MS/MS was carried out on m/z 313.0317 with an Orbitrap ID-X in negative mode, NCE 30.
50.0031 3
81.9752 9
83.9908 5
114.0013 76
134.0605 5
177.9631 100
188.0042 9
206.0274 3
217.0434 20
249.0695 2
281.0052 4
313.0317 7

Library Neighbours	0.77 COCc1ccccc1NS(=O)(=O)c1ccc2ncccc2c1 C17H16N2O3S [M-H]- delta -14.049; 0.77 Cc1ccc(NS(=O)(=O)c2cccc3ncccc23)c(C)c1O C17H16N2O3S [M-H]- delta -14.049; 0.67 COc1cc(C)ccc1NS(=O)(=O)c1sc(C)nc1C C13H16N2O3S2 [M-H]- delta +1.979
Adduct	[M-H]-
Formula	C12H14N2O4S2
Smiles	CCN(c1cccc(O)c1)S(=O)(=O)c1csnc1OC
